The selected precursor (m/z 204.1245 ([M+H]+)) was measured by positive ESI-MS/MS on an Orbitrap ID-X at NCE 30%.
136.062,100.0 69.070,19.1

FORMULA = C10H13N5
RDBE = 7
CLASS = Imidazopyrimidines / Purines and purine derivatives
GROUPS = imidazole, pyrimidine, prenyl
SMILES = CC(C)=CCn1cnc(N)c2ncnc1-2
NAME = Triacanthine
